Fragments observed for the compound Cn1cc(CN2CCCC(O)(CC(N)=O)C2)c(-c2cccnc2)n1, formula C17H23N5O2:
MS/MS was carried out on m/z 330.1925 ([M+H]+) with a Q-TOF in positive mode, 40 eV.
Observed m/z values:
high (>30%): 172.088 [C10H10N3+]
mid (5-30%): 157.064,145.077 [C9H9N2+],143.061 [C9H7N2+],131.061 [C8H7N2+],105.045 [C6H5N2+]
low (<5%): 171.080,156.066,155.061 [C10H7N2+],118.065
